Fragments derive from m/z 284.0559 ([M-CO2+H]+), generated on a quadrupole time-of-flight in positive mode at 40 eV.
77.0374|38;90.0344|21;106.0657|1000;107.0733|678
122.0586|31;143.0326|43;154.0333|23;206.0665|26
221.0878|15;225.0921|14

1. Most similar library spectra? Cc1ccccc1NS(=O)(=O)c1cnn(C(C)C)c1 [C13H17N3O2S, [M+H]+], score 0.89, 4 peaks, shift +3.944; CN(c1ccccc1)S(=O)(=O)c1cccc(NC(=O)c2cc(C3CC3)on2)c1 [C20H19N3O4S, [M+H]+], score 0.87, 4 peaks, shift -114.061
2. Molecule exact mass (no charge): 327.0377
3. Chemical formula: C14H11F2NO4S
4. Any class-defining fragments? 77.0374 = phenyl
5. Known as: 4-(N-methyl-3,5-difluorobenzenesulfonamido)benzoic acid
6. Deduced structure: CN(c1ccc(C(=O)O)cc1)S(=O)(=O)c1cc(F)cc(F)c1
